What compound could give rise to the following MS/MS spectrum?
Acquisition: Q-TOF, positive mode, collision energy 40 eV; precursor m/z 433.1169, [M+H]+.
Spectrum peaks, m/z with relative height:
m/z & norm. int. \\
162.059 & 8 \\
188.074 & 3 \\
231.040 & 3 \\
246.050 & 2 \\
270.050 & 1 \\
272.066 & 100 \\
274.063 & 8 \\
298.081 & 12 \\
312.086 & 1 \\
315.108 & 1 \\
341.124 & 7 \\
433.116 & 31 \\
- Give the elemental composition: C20H21FN4O2S2
- Substructure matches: tertiary amine, aniline nitrogen, benzene ring, piperazine, thiophene, pyrimidine, aryl fluoride
- Any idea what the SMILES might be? O=S1(=O)CCC(N2CCN(c3ncnc4scc(-c5ccc(F)cc5)c34)CC2)C1
- Name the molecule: 3-{4-[5-(4-fluorophenyl)thieno[2,3-d]pyrimidin-4-yl]piperazin-1-yl}-1lambda6-thiolane-1,1-dione
